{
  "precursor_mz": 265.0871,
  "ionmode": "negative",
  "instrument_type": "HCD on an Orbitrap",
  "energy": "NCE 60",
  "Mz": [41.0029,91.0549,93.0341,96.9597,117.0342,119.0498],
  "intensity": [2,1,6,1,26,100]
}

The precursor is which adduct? [M-H]-. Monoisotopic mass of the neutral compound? 266.0943. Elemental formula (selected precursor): C17H13O3-. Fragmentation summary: 119.0498 C8H7O-; 117.0342 C8H5O-; 93.0341 C6H5O-. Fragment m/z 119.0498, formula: C8H7O-. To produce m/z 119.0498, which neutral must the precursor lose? C9H6O2. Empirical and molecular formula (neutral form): C17H14O3. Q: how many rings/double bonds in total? 11. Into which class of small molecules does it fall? Hydroxycinnamic acids and derivatives. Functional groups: ketone, phenol, benzene ring. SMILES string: O=C(C=Cc1ccccc1O)C=Cc1ccccc1O. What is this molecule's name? 2-HBA.
